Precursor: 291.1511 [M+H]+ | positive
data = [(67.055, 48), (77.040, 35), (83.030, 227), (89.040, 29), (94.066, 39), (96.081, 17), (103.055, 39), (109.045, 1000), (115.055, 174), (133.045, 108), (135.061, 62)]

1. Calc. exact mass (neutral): 290.1431
2. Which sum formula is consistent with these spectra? C16H19FN2O2
3. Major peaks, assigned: 135.061 C9H8F+; 133.045 C9H6F+; 109.045 C7H6F+
4. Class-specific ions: 109.045 = fluorobenzyl
5. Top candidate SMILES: N#CC1(C(=O)NC(CO)Cc2ccc(F)cc2)CCCC1
6. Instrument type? Bruker timsTOF Pro 2
7. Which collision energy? 60 eV
8. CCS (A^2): 167.7
